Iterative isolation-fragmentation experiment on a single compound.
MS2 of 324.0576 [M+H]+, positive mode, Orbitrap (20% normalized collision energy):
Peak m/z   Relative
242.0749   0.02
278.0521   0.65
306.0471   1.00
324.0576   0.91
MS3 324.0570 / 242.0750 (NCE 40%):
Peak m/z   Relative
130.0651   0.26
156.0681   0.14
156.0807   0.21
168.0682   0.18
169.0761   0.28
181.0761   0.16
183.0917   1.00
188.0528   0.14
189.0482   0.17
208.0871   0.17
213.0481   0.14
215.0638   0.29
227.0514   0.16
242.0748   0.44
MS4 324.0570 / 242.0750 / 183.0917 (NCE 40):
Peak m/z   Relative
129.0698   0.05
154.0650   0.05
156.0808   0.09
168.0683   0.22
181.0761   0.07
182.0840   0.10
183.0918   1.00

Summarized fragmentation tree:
C14H15ClN3O2S+, minus CH3ClO2 gives C13H12N3S+, minus CHNS gives C12H11N2+
Identify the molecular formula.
C14H14ClN3O2S
Compound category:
Organosulfur compounds > Thioethers > Aryl thioethers
Structure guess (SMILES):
Cc1cccc(Nc2cc(Cl)nc(SCC(=O)O)n2)c1C
Common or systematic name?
Pirinixic acid
